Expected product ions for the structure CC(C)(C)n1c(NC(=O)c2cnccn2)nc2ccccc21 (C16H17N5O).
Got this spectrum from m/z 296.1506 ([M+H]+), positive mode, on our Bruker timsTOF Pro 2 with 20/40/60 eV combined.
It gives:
79.0298 ... 7; 81.0453 ... 7;
132.0562 ... 4; 160.0513 ... 41;
222.0783 ... 4; 240.0898 ... 100
